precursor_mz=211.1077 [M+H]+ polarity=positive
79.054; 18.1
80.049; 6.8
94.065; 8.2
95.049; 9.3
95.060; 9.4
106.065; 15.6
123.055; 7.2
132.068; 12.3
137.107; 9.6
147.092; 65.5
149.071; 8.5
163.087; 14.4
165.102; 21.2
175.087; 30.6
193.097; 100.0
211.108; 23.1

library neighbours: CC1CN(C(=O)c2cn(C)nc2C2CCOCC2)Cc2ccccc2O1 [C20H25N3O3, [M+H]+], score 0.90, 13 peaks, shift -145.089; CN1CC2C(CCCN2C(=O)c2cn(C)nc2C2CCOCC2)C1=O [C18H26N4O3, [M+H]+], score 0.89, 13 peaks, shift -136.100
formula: C10H14N2O3
fragments: 193.097 C10H13N2O2+; 175.087 C10H11N2O+; 165.102 C9H13N2O+; 163.087 C9H11N2O+; 147.092 C9H11N2+; 137.107 C8H13N2+; 132.068 C8H8N2+; 106.065 C7H8N+
neutral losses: H2O (water) to 193.097, H4O2 (two waters) to 175.087, CH2O2 (formic acid (or H2O + CO)) to 165.102
smiles: O1CCC(c2nn(C)cc2C(=O)O)CC1
instrument: Orbitrap ID-X
collision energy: stepped or merged NCE 20/30/60
